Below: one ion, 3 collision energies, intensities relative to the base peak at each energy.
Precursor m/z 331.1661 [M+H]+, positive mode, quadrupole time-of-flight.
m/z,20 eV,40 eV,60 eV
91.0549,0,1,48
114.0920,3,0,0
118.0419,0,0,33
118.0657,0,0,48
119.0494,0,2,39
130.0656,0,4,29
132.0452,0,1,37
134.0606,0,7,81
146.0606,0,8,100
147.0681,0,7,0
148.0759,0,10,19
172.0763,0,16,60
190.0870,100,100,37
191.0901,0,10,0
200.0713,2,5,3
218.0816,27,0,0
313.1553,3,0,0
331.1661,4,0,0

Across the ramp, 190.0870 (C11H12NO2+) is the base peak at the low end and 146.0606 (C9H8NO+) at the high end.
What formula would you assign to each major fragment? 218.0816 C12H12NO3+, 190.0870 C11H12NO2+, 172.0763 C11H10NO+, 148.0759 C9H10NO+, 146.0606 C9H8NO+, 134.0606 C8H8NO+, 132.0452 C8H6NO+, 130.0656 C9H8N+. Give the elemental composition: C18H22N2O4. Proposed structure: CC(O)(CN1Cc2ccccc2C1=O)C(=O)N1CC(O)(C2CC2)C1.
